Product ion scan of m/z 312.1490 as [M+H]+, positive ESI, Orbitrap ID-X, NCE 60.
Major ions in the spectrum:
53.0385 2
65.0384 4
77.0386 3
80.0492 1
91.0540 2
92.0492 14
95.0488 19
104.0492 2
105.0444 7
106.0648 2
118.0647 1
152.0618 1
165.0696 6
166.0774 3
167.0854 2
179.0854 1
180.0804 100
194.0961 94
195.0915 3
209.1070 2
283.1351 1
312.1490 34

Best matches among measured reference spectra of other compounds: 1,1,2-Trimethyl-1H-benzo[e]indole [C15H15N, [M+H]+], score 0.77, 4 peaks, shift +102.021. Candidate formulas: C13H21N5O2S (+0.4 ppm), C14H27Cl2NO2 (-0.5 ppm), C21H17N3 (-1.7 ppm), C12H23ClFN3O3 (+1.7 ppm), C11H26N3O3PS (-4.9 ppm); 15 CHNOPSFCl formulas within 5 ppm. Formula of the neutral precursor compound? C21H17N3. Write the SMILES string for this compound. Cc1cccc(-c2nnc(-c3ccccc3)n2-c2ccccc2)c1.
